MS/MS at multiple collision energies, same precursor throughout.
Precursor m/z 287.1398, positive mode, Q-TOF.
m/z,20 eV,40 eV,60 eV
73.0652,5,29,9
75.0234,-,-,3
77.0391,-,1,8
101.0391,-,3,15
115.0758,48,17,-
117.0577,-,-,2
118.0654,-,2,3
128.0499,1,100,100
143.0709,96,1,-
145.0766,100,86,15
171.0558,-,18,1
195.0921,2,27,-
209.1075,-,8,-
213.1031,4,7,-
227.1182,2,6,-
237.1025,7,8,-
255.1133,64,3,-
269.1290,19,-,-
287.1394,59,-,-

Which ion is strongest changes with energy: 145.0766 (C9H9N2+) at the low end, 128.0499 (C9H6N+) at the high end.
- Adduct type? [M+H]+
- Key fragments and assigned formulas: 269.1290 C16H17N2O2+; 255.1133 C15H15N2O2+; 195.0921 C13H11N2+; 171.0558 C10H7N2O+; 145.0766 C9H9N2+; 143.0709 C7H11O3+; 128.0499 C9H6N+; 115.0758 C6H11O2+
- So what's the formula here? C16H18N2O3
- Report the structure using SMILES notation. COC(=O)CC(C)CC(=O)Nc1cc2ccccc2cn1
